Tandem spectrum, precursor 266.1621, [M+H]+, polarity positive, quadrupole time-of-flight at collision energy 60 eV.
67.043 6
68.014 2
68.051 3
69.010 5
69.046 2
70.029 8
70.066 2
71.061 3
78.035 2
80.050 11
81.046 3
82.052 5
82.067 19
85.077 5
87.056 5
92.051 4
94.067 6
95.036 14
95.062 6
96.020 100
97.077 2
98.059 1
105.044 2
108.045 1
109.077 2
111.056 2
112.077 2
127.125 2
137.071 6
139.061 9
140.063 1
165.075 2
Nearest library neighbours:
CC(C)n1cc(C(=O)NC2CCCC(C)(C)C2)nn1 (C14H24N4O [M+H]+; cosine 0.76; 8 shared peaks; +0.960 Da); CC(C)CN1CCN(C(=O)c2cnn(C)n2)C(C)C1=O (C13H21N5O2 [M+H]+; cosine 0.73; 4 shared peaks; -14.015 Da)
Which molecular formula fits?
C12H19N5O2
Precursor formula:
C12H20N5O2+
Product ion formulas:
139.061 C5H7N4O+; 96.020 C3H2N3O+; 95.036 C3H3N4+; 94.067 C6H8N+; 82.067 C5H8N+; 80.050 C5H6N+; 70.029 C3H4NO+; 67.043 C4H5N+
SMILES:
CC(C)CN1CCN(C(=O)c2c[nH]nn2)C(C)C1=O
